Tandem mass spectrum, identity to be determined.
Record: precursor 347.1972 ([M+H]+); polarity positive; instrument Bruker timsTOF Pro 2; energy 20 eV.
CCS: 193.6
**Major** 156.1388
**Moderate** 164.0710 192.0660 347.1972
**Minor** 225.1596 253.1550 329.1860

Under [M+H]+, neutral M equals 347.1972 - 1.0073 = 346.1899 Da.
Note: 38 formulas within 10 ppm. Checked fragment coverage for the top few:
C12H26N8O2S -0.1 ppm, 100%
C19H26N2O4 +1.9 ppm, 100%
C13H27N6O3P +4.9 ppm, 94%
C12H23FN8O3 +6.4 ppm, 94%
C15H22N8O2 +9.7 ppm, 92%
Tie-break: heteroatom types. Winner C19H26N2O4 (+1.9 ppm, RDBE 8); runner-up C12H26N8O2S needs more element kinds.
Major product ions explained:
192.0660 C10H10NO3+, loss of C9H17NO
164.0710 C9H10NO2+, loss of C10H17NO2
156.1388 C9H18NO+, loss of C10H9NO3
Proposed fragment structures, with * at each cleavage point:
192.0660 *C(=O)CNC(=O)COc1ccccc1
164.0710 *CNC(=O)COc1ccccc1
156.1388 *N1CCC(C2CCOCC2)C1
Correct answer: O=C(COc1ccccc1)NCC(=O)N1CCC(C2CCOCC2)C1 with formula C19H26N2O4
